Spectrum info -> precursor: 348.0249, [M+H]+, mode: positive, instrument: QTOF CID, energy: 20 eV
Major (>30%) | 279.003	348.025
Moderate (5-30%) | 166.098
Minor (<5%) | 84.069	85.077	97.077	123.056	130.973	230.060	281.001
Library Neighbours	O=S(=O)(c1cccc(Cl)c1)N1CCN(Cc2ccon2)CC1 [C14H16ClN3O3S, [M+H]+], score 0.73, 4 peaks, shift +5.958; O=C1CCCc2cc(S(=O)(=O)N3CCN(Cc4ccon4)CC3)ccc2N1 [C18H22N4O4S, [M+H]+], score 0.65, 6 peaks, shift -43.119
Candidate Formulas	C9H15ClNO9P (+0.9 ppm), C12H14ClN3O3S2 (+3.2 ppm), C8H15F5NO2PS2 (-7.4 ppm), C15H7F6NS (-7.8 ppm); 121 CHNOPSFCl formulas within 10 ppm
Formula	C12H14ClN3O3S2
Fragments	279.003 C9H12ClN2O2S2+, 166.098 C8H12N3O+
Smiles	O=S(=O)(c1ccc(Cl)s1)N1CCN(Cc2ccon2)CC1
Name	1-[(5-chlorothiophen-2-yl)sulfonyl]-4-[(1,2-oxazol-3-yl)methyl]piperazine
